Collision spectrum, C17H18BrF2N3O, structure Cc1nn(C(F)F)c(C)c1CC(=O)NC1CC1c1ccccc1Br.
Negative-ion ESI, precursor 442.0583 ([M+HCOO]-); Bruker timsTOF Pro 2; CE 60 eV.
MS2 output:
{"mz_array": [78.9182,109.0761,139.0643,139.0680], "intensity_array": [316,533,430,999]}
CCS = 207.7
